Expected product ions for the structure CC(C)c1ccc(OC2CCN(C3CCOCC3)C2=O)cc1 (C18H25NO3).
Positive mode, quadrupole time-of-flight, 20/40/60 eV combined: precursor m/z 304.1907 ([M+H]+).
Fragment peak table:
84.045:140[C4H6NO+] 114.092:477[C6H12NO+] 168.102:126[C9H14NO2+] 169.110:489[C9H15NO2+] 178.087:241[C10H12NO2+] 220.134:210[C13H18NO2+] 262.145:222[C15H20NO3+] 304.192:999[C18H26NO3+]
